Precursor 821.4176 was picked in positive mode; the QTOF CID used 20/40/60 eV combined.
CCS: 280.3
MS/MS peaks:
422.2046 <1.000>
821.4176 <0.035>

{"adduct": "[2M+Na]+", "formula": "C22H29N3O4", "fragments": "422.2046 C22H29N3NaO4+"}
